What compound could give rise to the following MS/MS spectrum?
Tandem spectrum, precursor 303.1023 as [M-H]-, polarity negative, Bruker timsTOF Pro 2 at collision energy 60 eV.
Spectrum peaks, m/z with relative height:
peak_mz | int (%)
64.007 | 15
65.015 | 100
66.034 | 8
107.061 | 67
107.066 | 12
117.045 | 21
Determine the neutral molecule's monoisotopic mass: 304.1091
Write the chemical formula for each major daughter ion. 117.045 C7H5N2-; 107.061 C6H7N2-; 65.015 C3HN2-; 64.007 C3N2-
Assigned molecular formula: C15H17ClN4O
RDBE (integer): 9
What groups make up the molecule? amide; aniline nitrogen; benzene ring; pyrazole; aryl chloride
Which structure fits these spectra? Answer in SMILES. CN(C)c1c(Cl)cccc1NC(=O)c1cc(C2CC2)[nH]n1
